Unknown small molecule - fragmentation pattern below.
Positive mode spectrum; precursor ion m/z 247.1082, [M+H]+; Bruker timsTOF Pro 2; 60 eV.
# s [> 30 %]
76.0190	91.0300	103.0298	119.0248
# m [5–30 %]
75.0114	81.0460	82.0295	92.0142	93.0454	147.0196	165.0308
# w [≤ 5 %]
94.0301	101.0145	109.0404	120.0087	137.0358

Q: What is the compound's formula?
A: C13H14N2O3
Q: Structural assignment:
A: C=CC(C)OC(=O)c1cnc2onc(CC)c2c1
